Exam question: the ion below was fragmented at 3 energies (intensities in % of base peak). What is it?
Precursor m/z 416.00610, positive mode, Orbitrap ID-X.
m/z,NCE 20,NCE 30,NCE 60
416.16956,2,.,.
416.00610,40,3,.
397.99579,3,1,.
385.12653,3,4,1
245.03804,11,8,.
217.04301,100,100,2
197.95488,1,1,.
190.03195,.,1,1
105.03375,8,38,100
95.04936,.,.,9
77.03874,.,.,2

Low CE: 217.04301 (C11H9N2OS+) most intense. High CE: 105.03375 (C7H5O+) most intense.
Adduct: [M+H]+
Fragments: 245.03804 C12H9N2O2S+; 217.04301 C11H9N2OS+; 105.03375 C7H5O+
Formula: C18H14BrN3O2S
Smiles: O=C(Cc1csc(NC(=O)c2ccccc2)n1)Nc1cccc(Br)c1
